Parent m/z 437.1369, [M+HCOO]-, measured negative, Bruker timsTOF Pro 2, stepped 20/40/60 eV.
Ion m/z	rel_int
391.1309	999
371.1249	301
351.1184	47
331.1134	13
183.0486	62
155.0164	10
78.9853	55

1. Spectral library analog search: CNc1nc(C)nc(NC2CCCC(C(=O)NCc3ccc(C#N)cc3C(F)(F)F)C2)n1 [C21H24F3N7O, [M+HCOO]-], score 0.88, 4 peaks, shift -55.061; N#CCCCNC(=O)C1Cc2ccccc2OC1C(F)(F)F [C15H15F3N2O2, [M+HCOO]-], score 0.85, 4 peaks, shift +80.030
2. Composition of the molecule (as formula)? C17H23F3N2O3S
3. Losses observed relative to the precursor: CH2O2 (formic acid from the adduct) to 391.1309
4. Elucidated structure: CCc1ccc(C(=O)NC2CCCN(CC(F)(F)F)C2)cc1S(C)(=O)=O
